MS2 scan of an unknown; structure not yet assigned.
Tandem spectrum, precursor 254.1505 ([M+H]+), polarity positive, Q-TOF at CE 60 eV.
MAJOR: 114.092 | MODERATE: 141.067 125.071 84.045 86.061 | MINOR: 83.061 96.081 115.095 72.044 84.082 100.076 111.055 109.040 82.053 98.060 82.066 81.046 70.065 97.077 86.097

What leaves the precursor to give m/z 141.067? C6H11NO. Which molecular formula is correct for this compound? C12H19N3O3. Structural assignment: CC1COCCN1Cc1cc(=O)n(C)c(=O)n1C.
